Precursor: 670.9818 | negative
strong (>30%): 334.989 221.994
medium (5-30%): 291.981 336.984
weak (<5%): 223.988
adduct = [2M-H]-
formula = C12H8ClF3N2O2S
instrument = Bruker timsTOF Pro 2
collision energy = stepped 20/40/60 eV
ccs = 240.3
